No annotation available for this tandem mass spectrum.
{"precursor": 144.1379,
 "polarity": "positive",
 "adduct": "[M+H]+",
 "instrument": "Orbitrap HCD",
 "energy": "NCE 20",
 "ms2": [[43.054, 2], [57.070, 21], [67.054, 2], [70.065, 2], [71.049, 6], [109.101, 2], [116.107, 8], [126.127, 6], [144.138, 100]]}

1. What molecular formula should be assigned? C8H17NO
2. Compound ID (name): Valpromide
3. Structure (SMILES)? CCCC(CCC)C(N)=O
